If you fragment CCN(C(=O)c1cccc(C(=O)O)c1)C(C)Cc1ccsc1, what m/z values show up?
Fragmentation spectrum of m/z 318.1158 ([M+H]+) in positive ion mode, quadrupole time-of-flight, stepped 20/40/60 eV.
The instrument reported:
BIG PEAKS (30-100%): m/z 194.0816 [C10H12NO3+]	149.0240 [C8H5O3+]	125.0423 [C7H9S+]	97.0111 [C5H5S+]
MID-SIZE PEAKS (5-30%): m/z 220.0975 [C12H14NO3+]	121.0289 [C7H5O2+]	91.0549 [C7H7+]
SMALL PEAKS (0-5%): m/z 318.1163 [C17H20NO3S+]	79.0547 [C6H7+]
CCS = 170.1
